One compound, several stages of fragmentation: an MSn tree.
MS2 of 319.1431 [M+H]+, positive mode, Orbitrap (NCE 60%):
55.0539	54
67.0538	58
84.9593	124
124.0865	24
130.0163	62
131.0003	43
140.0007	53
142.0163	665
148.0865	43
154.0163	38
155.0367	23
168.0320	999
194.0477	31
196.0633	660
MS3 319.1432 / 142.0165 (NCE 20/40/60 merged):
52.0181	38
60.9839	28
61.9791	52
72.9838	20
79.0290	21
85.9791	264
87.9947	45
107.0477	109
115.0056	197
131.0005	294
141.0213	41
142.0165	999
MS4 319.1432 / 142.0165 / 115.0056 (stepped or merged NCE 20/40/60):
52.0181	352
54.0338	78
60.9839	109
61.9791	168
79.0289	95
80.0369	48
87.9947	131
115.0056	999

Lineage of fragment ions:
C15H20ClN6+, minus C10H15N3 gives C5H5ClN3+, minus CHN gives C4H4ClN2+
formula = C15H19ClN6
smiles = Cc1cnc(N(C)C2CCCN(c3ncc(Cl)cn3)C2)nc1
